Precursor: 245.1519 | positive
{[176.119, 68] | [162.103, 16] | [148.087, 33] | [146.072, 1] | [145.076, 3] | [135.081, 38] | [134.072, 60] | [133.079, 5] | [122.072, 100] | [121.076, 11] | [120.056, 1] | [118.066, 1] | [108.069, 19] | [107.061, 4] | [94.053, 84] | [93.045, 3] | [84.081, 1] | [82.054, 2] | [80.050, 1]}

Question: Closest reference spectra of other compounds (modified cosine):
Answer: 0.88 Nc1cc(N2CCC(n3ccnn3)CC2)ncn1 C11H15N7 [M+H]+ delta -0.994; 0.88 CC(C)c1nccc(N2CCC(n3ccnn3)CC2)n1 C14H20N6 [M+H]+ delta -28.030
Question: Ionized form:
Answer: [M+H]+
Question: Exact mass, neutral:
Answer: 244.1436
Question: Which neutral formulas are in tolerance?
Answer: C11H21ClN4 (-3.5 ppm), C12H16N6 (+4.0 ppm), C11H20N2O4 (+9.5 ppm), C9H20N6S (-9.8 ppm); 9 CHNOPSFCl formulas within 10 ppm
Question: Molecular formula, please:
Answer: C12H16N6
Question: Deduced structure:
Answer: n1cnc(N2CCC(n3ccnn3)CC2)cc1C
Question: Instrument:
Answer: Bruker timsTOF Pro 2
Question: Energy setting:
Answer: 40 eV
Question: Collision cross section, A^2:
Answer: 152.3
